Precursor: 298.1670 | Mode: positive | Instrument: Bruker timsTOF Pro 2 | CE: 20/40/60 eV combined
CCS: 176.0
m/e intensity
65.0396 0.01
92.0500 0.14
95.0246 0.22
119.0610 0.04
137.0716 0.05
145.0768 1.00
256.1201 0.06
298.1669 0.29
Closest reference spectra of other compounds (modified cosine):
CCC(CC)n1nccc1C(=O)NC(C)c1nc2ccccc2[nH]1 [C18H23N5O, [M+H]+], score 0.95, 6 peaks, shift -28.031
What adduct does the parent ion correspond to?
[M+H]+
Neutral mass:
297.1590
Candidate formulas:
C13H28FNOS2 (+0.3 ppm), C16H19N5O (+2.6 ppm), C14H24N3O2P (-3.0 ppm), C15H24ClN3O (-3.6 ppm), C11H25FN3O3P (-6.8 ppm); 20 CHNOPSFCl formulas within 10 ppm
Suggest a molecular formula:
C16H19N5O
Assigned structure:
CC(NC(=O)c1ccnn1C(C)C)c1nc2ccccc2[nH]1
Identify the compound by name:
N-[(1S)-1-(1H-1,3-benzodiazol-2-yl)ethyl]-1-(propan-2-yl)-1H-pyrazole-5-carboxamide
